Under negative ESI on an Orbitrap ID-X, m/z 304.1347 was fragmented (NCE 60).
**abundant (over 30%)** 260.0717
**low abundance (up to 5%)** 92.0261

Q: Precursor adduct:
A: [M-H]-
Q: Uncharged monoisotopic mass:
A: 305.1416
Q: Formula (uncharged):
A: C20H19NO2
Q: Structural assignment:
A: CC(C)Oc1ccc(C(=O)Nc2ccc3ccccc3c2)cc1
Q: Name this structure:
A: 4-isopropoxy-N-(2-naphthyl)benzamide
